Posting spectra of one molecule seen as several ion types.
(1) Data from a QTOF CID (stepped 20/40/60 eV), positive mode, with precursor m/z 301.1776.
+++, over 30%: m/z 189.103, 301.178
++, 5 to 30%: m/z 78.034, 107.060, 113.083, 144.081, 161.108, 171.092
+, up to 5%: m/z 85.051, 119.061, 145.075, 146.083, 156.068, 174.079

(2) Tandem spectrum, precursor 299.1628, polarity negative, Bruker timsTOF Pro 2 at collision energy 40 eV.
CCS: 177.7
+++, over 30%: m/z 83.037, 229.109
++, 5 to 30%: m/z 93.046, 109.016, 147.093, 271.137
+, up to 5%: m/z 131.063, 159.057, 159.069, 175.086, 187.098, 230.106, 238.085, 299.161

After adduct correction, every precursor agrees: 300.1703 from 301.1776 as [M+H]+, 300.1701 from 299.1628 as [M-H]-.
- Empirical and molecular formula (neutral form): C15H20N6O
- Which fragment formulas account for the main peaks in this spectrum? from the [M+H]+ precursor, 189.103 C11H13N2O+; 171.092 C11H11N2+; 161.108 C10H13N2+; 113.083 C4H9N4+; 78.034 C5H4N+
- So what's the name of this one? (3S,4S)-N-(4-ethyl-4H-1,2,4-triazol-3-yl)-4-methyl-1-(pyridin-2-yl)pyrrolidine-3-carboxamide
- Tentative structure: c1(NC(=O)C2CN(c3ccccn3)CC2C)nncn1CC
